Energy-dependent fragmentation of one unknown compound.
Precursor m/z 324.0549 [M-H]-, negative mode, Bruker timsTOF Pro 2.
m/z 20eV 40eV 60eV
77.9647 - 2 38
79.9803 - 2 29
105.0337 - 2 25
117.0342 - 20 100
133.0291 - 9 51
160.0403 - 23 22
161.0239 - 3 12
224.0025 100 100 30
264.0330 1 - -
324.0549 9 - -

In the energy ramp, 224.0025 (C9H6NO4S-) starts as the base peak and 117.0342 (C8H5O-) ends as it.
What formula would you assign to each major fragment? 224.0025 C9H6NO4S-, 117.0342 C8H5O-, 79.9803 H2NO2S-, 77.9647 NO2S-
Which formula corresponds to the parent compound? C14H15NO6S
Annotated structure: CC(C)(CC(=O)O)NS(=O)(=O)c1ccc2oc(=O)ccc2c1
